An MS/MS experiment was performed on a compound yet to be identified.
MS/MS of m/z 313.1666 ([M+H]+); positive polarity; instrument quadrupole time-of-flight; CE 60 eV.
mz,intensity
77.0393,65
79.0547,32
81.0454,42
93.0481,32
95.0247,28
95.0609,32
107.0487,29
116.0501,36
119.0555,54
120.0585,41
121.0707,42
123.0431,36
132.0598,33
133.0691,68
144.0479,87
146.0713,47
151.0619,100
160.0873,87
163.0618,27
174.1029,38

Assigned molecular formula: C17H20N4O2
Substructure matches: amide, benzene ring, piperidine
Identify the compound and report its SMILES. NC(=O)c1cncc(N2CCCC(COc3ccccc3)C2)n1
